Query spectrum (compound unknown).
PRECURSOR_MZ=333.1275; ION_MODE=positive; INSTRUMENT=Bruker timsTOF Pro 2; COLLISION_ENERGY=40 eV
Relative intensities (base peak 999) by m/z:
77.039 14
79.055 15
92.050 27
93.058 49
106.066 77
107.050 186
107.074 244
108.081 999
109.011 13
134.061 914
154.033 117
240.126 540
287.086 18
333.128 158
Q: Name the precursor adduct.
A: [M+H]+
Q: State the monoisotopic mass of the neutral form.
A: 332.1195
Q: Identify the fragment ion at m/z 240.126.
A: C15H16N2O+
Q: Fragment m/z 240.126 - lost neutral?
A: C2H5O2S
Q: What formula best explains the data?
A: C17H20N2O3S
Q: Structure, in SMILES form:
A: CCS(=O)(=O)c1ccc(CNC(=O)Cc2ccncc2C)cc1
